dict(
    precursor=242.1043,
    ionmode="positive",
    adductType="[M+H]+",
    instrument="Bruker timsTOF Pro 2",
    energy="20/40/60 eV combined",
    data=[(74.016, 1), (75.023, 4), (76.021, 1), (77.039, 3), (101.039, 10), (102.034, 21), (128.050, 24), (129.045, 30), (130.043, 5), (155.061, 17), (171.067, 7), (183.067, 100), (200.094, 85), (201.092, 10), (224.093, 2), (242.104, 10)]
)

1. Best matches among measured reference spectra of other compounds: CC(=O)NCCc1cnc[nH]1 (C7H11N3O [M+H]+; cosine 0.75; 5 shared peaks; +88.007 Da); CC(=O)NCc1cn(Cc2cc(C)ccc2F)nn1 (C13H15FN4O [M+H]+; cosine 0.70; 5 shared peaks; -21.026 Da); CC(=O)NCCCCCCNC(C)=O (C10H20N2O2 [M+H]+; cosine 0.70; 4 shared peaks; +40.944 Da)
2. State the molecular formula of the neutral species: C12H11N5O
3. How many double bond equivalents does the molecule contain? 10
4. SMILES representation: CC(=O)NCc1nc2c3ccccc3ncn2n1
